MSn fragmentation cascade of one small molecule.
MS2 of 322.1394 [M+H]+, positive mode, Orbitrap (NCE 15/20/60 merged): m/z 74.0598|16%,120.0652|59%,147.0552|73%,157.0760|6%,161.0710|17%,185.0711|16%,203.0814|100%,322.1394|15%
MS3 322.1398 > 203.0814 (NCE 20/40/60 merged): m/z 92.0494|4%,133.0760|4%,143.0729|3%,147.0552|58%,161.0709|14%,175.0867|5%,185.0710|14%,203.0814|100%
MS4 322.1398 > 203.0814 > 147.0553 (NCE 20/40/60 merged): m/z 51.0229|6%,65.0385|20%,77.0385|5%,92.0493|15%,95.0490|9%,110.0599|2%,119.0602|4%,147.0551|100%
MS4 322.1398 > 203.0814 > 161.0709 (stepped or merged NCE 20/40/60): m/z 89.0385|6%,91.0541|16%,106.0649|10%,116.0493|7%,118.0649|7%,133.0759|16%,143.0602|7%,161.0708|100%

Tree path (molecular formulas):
C15H20N3O5+ -(C4H9NO3)-> C11H11N2O2+ -(C3H4O)-> C8H7N2O+
C15H20N3O5+ -(C4H9NO3)-> C11H11N2O2+ -(C2H2O)-> C9H9N2O+
1. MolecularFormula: C15H19N3O5
2. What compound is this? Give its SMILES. CC(O)(CNC(=O)CCCc1ccc2[nH]c(=O)[nH]c2c1)C(=O)O
